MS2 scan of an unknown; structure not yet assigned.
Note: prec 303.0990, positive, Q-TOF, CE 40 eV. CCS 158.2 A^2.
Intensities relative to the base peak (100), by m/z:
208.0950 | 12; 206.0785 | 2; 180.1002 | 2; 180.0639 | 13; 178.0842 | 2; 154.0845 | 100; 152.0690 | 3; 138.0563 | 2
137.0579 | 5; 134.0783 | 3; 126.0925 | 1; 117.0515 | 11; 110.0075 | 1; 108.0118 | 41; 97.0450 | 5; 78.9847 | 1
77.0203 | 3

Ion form [M+H]+; neutral M computed as 303.0990 - 1.0073 = 302.0917.
Accurate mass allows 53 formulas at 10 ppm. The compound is C10H17F3N2O3S (+1.7 ppm, 2 rings plus double bonds).
Key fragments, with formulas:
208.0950 C9H13F3NO+, loss of CH5NO2S
180.0639 C7H9F3NO+, loss of C3H9NO2S
154.0845 C6H11F3N+, loss of C4H7NO3S
152.0690 C6H9F3N+, loss of C4H9NO3S
137.0579 C6H8F3+, loss of C4H10N2O3S
117.0515 C6H7F2+, loss of C4H11FN2O3S
108.0118 C2H6NO2S+, loss of C8H12F3NO
97.0450 C6H6F+, loss of C4H12F2N2O3S
Give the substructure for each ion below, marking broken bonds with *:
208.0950 *CCC(=O)N1CCCC(C(F)(F)F)C1
180.0639 *C(=O)N1CCCC(C(F)(F)F)C1
154.0845 *N1CCCC(C(F)(F)F)C1
152.0690 *N1CCCC(C(F)(F)F)C1
Identified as CS(=O)(=O)NCCC(=O)N1CCCC(C(F)(F)F)C1 (molecular formula C10H17F3N2O3S).
